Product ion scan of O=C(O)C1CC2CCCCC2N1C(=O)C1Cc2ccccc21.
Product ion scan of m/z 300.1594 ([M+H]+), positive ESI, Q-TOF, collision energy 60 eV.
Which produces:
77.039/52 C6H5+,79.055/16 C6H7+,81.070/12 C6H9+,91.055/9 C7H7+,93.070/6 C7H9+,95.086/12 C7H11+,102.047/4 C8H6+,103.055/100 C8H7+,105.070/25 C8H9+,122.097/5 C8H12N+,124.113/11 C8H14N+,130.065/8 C9H8N+
Collision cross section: 169.9
